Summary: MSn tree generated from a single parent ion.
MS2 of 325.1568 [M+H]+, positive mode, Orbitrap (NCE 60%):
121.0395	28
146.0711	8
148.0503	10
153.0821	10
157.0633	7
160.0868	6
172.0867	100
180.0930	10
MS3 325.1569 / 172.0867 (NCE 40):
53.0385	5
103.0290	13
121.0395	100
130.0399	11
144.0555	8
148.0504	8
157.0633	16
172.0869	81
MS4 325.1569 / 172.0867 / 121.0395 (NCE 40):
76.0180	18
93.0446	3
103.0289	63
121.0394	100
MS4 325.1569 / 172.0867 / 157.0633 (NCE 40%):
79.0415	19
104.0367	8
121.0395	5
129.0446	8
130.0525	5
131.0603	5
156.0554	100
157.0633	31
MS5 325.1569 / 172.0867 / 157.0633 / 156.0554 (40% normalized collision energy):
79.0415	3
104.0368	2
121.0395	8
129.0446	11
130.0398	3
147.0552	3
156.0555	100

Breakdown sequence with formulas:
C17H18FN6+, minus C7H8FN3 gives C10H10N3+, minus CH3 gives C9H7N3+, minus H gives C9H6N3+
Q: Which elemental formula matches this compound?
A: C17H17FN6
Q: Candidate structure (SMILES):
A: N#Cc1cccc(N2CCN(c3ncnc(C4CC4)c3F)CC2)n1
